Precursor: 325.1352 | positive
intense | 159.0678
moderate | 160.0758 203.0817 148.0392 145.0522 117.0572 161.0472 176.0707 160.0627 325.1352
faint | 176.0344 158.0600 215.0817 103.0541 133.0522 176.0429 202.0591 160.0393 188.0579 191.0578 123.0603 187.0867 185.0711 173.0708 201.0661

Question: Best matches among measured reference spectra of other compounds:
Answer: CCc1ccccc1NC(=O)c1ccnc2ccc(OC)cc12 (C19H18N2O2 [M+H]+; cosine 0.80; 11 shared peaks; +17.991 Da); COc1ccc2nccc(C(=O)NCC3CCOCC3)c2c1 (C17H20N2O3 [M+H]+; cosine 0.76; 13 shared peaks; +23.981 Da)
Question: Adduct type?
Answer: [M+H]+
Question: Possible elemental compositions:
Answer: C10H20N4O8 (-0.6 ppm), C19H17FN2O2 (+1.6 ppm), C11H24N4O3S2 (-3.3 ppm); 27 CHNOPSFCl formulas within 5 ppm
Question: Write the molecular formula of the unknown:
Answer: C19H17FN2O2
Question: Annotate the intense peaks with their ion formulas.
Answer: 203.0817 C11H11N2O2+; 160.0758 C10H10NO+; 159.0678 C10H9NO+; 145.0522 C9H7NO+; 117.0572 C8H7N+
Question: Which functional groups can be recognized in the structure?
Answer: amide; methoxy; benzene ring; pyridine; aryl fluoride
Question: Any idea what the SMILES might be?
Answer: C(Cc1ccc(F)cc1)NC(=O)c1ccnc2ccc(OC)cc12
Question: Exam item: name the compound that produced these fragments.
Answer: N-[2-(4-fluorophenyl)ethyl]-6-methoxyquinoline-4-carboxamide
Question: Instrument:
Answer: Orbitrap ID-X
Question: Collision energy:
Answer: NCE 60%
